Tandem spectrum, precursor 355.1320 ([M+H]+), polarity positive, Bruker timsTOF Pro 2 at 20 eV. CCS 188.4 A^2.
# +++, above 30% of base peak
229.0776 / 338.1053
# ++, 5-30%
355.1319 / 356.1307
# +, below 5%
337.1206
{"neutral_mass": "354.1241", "candidate_formulas": "C17H15FN6O2 (+1.9 ppm), C12H23F4O5P (+7.9 ppm), C22H15FN4 (-9.5 ppm); 92 CHNOPSFCl formulas within 10 ppm", "formula": "C17H15FN6O2", "fragments": "338.1053 C17H13FN5O2+, 229.0776 C13H10FN2O+", "neutral_losses": "H3N (ammonia) to 338.1053", "rdbe": "13", "groups": "amide; benzene ring; pyrazole; aryl fluoride", "smiles": "NC(=O)c1cc(NC(=O)c2nn(-c3ccccc3F)c3c2CCC3)[nH]n1", "name": "5-[1-(2-fluorophenyl)-1H,4H,5H,6H-cyclopenta[c]pyrazole-3-amido]-1H-pyrazole-3-carboxamide"}
